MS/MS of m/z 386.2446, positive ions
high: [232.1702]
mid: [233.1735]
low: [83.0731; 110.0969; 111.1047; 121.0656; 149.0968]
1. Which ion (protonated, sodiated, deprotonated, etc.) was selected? [M+H]+
2. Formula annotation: C22H31N3O3
3. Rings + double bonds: 9
4. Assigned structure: CCc1cccc(OCCN2CCCCC2c2nnc(C3CCOCC3)o2)c1
5. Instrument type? Bruker timsTOF Pro 2
6. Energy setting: 40 eV
7. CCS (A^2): 202.8
